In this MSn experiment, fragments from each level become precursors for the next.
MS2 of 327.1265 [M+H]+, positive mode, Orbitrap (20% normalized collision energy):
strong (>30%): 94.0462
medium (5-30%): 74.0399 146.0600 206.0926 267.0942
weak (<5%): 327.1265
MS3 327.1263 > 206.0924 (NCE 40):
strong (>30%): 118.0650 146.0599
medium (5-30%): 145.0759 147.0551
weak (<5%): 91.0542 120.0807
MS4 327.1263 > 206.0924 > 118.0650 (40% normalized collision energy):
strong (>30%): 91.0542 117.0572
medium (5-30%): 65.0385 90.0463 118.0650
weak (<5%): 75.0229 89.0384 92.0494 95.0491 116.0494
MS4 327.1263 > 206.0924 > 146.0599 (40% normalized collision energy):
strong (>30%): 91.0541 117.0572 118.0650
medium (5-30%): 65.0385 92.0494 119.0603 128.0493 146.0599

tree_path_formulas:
C14H17F2N4O3+ -(C4H5F2NO)-> C10H12N3O2+ -(C2H4N2O2)-> C8H8N+
C14H17F2N4O3+ -(C4H5F2NO)-> C10H12N3O2+ -(CH4N2O)-> C9H8NO+
FORMULA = C14H16F2N4O3
SMILES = NC(CC(F)F)C(=O)Nc1ccc(C2CC(=O)NC(=O)N2)cc1
